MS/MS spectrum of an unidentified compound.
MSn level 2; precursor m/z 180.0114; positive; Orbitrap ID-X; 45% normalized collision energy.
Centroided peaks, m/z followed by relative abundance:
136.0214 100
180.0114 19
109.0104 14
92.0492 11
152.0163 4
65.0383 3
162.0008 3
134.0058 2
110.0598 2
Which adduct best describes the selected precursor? [M+H]+. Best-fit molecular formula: C8H5NO2S. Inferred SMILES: O=C(O)c1cc2cccnc2s1.
